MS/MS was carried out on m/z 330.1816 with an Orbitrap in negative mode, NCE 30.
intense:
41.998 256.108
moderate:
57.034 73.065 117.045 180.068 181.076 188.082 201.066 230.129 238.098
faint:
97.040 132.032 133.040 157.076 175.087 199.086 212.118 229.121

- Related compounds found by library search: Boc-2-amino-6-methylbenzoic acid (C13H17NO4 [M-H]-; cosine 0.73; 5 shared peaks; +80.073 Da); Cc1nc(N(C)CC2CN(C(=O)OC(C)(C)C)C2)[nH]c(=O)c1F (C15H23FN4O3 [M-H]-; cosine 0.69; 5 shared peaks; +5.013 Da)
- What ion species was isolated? [M-H]-
- Exact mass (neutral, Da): 331.1896
- Possible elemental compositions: C15H29ClF3NO (-0.3 ppm), C13H25F4N3O2 (+1.8 ppm), C18H25N3O3 (-2.2 ppm), C9H27FN7O3P (-2.5 ppm); 13 CHNOPSFCl formulas within 5 ppm
- Elemental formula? C18H25N3O3
- What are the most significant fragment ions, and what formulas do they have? 256.108 C14H14N3O2-, 238.098 C14H12N3O-, 201.066 C11H9N2O2-, 188.082 C10H10N3O-, 41.998 CNO-
- Are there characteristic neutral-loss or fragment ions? 41.998 = cyanate
- Please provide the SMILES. CC(C)(C)OC(=O)N1CC(Nc2ccccc2NC(=O)C2CC2)C1
